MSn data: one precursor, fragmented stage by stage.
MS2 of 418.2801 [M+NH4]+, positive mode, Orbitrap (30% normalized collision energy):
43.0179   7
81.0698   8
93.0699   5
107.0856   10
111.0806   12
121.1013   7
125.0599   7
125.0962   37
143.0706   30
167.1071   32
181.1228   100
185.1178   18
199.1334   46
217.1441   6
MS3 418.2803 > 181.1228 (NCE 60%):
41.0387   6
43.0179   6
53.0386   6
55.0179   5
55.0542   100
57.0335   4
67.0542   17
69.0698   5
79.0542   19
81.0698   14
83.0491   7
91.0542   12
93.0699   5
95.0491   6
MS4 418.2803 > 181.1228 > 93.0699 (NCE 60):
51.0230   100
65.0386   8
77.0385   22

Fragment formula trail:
C21H40NO7+ -(C10H23NO5)-> C11H17O2+ -(C4H8O2)-> C7H9+
Which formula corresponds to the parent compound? C21H36O7
Compound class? Organic acids and derivatives > Carboxylic acids and derivatives > Dicarboxylic acids and derivatives
Anyone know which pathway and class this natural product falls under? Polyketides / Polyethers
Exam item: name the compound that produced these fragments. Bonactin
Any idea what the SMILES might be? CCC(O)CC1CCC(C(C)C(=O)OC(C)CC2CCC(C(C)C(=O)O)O2)O1
